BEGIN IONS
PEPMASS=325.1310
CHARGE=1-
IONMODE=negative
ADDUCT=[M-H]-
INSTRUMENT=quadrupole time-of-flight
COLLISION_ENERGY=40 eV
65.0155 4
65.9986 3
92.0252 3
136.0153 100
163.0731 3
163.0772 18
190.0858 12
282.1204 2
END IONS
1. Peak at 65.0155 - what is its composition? C3HN2-
2. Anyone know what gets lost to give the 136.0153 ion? C12H15NO
3. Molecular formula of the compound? C17H18N4O3
4. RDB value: 11
5. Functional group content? amide; nitrile; benzene ring; pyrimidine
6. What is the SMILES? CC(C)c1ccc(C(=O)NCCn2cc(C#N)c(=O)[nH]c2=O)cc1
